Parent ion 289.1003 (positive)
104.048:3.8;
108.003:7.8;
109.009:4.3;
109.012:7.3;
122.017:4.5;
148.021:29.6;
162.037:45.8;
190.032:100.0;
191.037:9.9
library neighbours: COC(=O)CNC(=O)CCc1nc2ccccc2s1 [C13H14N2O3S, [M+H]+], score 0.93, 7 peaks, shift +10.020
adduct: [M+H]+
formula: C15H16N2O2S
fragments: 190.032 C10H8NOS+, 162.037 C9H8NS+, 148.021 C8H6NS+, 109.012 C6H5S+, 108.003 C6H4S+
rdbe: 9
smiles: CN(C(=O)C12CCC(=O)N1c1ccccc1S2)C1CC1
instrument: Bruker timsTOF Pro 2
collision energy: stepped 20/40/60 eV
ccs: 156.2
